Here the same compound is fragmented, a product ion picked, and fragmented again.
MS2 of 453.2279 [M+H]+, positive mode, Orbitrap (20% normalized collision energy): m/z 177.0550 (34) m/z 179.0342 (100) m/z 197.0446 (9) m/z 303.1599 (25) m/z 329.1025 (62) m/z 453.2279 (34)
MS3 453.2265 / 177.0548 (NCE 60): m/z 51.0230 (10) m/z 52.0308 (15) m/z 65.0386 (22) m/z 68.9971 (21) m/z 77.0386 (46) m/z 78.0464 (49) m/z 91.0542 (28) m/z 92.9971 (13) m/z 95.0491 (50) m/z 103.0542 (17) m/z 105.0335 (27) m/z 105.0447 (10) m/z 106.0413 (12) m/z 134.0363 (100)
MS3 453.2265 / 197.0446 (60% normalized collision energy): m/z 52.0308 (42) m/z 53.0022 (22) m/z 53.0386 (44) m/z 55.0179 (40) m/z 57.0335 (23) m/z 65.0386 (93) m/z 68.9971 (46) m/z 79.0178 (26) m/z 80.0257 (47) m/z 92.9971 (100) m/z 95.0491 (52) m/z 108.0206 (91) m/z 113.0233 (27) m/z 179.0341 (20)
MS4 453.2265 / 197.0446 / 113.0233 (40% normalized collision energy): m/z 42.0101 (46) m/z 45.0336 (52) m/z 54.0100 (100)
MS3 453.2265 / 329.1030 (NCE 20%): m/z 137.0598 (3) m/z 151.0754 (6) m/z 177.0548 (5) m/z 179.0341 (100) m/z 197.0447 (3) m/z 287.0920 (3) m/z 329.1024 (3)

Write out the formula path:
C27H33O6+, minus C17H24O3 gives C10H9O3+
C27H33O6+, minus C9H16 gives C18H17O6+
formula	C27H32O6
smiles	C=C(C)C(CC=C(C)C)Cc1c(O)cc(OC)c2c1OC(c1ccc(O)cc1OC)CC2=O
name	(2S)-2'-methoxykurarinone
main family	Fabaceae
